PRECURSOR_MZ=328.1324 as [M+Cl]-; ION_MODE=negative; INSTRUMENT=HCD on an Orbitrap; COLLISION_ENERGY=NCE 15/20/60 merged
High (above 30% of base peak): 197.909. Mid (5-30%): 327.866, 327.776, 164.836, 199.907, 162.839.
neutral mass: 293.1627
formula: C16H23NO4
precursor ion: C16H23ClNO4-
